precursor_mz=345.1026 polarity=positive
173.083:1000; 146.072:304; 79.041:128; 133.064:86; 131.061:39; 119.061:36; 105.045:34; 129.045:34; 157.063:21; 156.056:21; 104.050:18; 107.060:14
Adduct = [M+H]+
Neutral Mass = 344.0943
Candidate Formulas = C16H13F5N2O (+1.5 ppm), C15H21ClN2O3S (-2.4 ppm), C16H16N4O3S (+2.9 ppm); 95 CHNOPSFCl formulas within 10 ppm
Formula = C16H16N4O3S
Smiles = n1c(-c2ccncc2)cc(NS(=O)(=O)c2ccccc2OC)n1C
Instrument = Bruker timsTOF Pro 2
Collision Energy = 60 eV
Ccs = 184.2
